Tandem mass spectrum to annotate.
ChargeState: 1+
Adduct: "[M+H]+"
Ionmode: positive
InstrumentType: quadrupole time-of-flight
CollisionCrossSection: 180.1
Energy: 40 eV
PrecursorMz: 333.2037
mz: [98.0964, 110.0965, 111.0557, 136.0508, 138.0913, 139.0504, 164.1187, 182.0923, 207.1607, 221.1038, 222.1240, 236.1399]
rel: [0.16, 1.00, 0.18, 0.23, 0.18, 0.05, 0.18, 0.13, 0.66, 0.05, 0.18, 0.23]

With [M+H]+ as the ion type, we get M = 333.2037 - 1.0073 = 332.1964.
26 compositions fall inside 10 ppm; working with C16H24N6O2 (+1.1 ppm; RDBE 8).
Product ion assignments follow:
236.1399 C12H18N3O2+, loss of C4H7N3
222.1240 C11H16N3O2+, loss of C5H9N3
207.1607 C11H19N4+, loss of C5H6N2O2
138.0913 C8H12NO+, loss of C8H13N5O
136.0508 C6H6N3O+, loss of C10H19N3O
111.0557 C5H7N2O+, loss of C11H18N4O
110.0965 C7H12N+, loss of C9H13N5O2
Bond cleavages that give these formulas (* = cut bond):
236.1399 *CC1CCCN(CC(=O)Nc2cc(C)on2)C1
222.1240 *C1CCCN(CC(=O)Nc2cc(C)on2)C1
207.1607 *CN1CCCC(Cn2nc(C)nc2C)C1
138.0913 *CC1CCCN(CC(*)=O)C1
Structure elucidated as Cc1nc(C)n(CC2CCCN(CC(=O)Nc3cc(C)on3)C2)n1; its formula is C16H24N6O2.
